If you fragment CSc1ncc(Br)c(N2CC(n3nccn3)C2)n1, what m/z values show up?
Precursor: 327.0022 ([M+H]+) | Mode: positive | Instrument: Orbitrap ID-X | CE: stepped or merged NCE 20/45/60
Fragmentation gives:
56.0494:3 106.0524:2 131.9442:4 138.0246:2 158.9552:2 164.0277:7 178.0434:9 180.0590:2 202.9274:33 211.9820:3 216.9432:5 231.9541:17 242.9463:3 243.9541:23 257.9696:17 327.0022:100
